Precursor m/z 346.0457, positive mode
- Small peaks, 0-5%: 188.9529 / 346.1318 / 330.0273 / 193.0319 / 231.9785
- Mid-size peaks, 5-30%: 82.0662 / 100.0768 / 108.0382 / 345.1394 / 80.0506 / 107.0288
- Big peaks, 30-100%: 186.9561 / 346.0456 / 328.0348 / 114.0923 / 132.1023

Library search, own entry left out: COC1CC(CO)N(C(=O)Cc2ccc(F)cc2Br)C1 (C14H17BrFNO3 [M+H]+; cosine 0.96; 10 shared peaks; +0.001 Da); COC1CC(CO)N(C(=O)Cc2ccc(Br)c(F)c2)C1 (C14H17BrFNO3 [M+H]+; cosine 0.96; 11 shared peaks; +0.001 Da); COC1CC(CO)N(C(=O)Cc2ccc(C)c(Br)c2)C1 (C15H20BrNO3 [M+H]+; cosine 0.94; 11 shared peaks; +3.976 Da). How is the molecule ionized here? [M+H]+. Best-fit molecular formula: C14H17BrFNO3. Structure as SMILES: C(=O)(Cc1ccc(F)c(Br)c1)N1CC(OC)CC1CO. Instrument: Bruker timsTOF Pro 2. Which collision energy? stepped 20/40/60 eV. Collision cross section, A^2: 168.2.
